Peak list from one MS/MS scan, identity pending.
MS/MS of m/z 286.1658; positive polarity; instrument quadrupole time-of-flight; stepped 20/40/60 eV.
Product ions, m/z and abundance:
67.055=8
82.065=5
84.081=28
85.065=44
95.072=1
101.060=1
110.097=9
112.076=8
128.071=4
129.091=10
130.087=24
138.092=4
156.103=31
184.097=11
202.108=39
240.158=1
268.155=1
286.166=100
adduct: [M+H]+
formula: C14H23NO5
smiles: CC(OCC1CCCO1)C(=O)N1CCC(C)(C(=O)O)C1
